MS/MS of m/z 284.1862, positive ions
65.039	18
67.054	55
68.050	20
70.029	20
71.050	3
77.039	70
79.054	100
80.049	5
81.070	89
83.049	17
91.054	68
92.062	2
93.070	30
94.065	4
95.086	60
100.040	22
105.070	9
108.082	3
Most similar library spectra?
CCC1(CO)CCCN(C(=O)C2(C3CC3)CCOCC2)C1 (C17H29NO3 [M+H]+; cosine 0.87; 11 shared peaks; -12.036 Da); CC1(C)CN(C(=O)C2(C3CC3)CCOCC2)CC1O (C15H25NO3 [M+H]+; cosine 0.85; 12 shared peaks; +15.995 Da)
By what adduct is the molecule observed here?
[M+H]+
Exact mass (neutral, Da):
283.1784
Top-ranked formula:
C15H25NO4
Can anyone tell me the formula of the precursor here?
C15H26NO4+
Suggested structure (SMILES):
COC1CN(C(=O)C2(C3CC3)CCOCC2)CC1OC
Instrument:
Bruker timsTOF Pro 2
Collision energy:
60 eV
Collision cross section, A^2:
163.6
